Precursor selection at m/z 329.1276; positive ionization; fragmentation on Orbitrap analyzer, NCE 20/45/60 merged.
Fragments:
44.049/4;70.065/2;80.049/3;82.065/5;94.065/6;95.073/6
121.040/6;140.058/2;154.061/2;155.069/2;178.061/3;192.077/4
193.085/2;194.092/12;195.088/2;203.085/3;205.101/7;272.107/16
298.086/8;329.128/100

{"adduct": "[M+H]+", "formula": "C13H20N4O4S", "rdbe": "6", "smiles": "CCS(=O)(=O)N1CC2CN(c3cc(=O)n(C)c(=O)[nH]3)CC2C1"}
